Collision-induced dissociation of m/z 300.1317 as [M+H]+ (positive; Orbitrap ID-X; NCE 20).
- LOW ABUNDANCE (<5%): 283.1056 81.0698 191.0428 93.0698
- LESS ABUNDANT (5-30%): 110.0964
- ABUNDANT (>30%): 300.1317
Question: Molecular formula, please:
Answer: C14H16F3N3O
Question: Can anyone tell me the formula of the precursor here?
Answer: C14H17F3N3O+
Question: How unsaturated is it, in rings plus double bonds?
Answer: 7
Question: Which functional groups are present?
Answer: amide; secondary amine; pyridine; pyrrolidine; trifluoromethyl
Question: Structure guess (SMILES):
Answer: O=C(NC12CCCC1NCC2)c1cc(C(F)(F)F)ccn1
